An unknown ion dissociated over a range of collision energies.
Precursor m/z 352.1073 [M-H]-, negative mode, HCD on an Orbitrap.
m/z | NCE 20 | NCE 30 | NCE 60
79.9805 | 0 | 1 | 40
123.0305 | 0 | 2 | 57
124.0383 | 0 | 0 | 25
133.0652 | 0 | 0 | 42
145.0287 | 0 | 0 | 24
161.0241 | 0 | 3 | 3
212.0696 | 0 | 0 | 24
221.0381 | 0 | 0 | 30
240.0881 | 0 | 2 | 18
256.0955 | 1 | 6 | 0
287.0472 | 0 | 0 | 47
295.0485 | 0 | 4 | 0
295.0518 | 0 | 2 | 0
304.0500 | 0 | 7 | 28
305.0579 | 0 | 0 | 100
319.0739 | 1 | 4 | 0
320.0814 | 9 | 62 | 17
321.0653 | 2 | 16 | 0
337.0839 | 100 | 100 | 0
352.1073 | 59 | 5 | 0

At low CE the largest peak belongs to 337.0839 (C13H15N5O4S-); by high CE, 305.0579 (C14H13N2O4S-) is largest.
Fragments	337.0839 C13H15N5O4S-, 321.0653 C13H13N4O4S-, 320.0814 C13H14N5O3S-, 305.0579 C14H13N2O4S-, 304.0500 C12H10N5O3S-, 133.0652 C9H9O-, 124.0383 C4H4N4O-, 123.0305 C4H3N4O-
Formula	C14H19N5O4S
Smiles	COc1cc(C(C)C)c(Oc2cnc(N)nc2N)cc1S(N)(=O)=O
Name	Gefapixant
